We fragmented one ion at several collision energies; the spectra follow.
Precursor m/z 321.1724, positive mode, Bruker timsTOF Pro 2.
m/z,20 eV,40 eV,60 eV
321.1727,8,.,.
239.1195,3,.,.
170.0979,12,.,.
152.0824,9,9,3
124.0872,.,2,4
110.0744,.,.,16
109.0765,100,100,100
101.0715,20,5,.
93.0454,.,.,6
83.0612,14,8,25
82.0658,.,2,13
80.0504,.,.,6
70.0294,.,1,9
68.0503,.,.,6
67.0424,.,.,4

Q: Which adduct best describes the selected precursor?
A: [M+H]+
Q: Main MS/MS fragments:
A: 170.0979 C9H13FNO+; 109.0765 C6H9N2+; 101.0715 C4H9N2O+; 83.0612 C4H7N2+
Q: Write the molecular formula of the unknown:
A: C16H21FN4O2
Q: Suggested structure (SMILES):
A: CC(CNC(=O)NC(C)c1cnn(C)c1)Oc1cccc(F)c1
